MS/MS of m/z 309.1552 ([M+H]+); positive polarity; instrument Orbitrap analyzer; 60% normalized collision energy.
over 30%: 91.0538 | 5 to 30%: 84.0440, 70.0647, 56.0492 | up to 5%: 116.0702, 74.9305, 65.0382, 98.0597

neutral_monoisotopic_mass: 308.1485. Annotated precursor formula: C14H21N4O4+. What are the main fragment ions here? 116.0702 C5H10NO2+; 91.0538 C7H7+; 84.0440 C4H6NO+; 70.0647 C4H8N+; 56.0492 C3H6N+. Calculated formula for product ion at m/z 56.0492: C3H6N+. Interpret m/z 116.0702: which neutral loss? C9H11N3O2. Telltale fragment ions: 91.0538 = benzyl/tropylium. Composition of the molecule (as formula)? C14H20N4O4. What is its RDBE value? 7. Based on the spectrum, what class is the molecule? Benzene and substituted derivatives / Benzyloxycarbonyls. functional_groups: carboxylic acid; carbamate; guanidine; benzene ring. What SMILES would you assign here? NC(N)=NCCCC(NC(=O)OCc1ccccc1)C(=O)O. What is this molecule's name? (2S)-5-carbamimidamido-2-(phenylmethoxycarbonylamino)pentanoic acid.
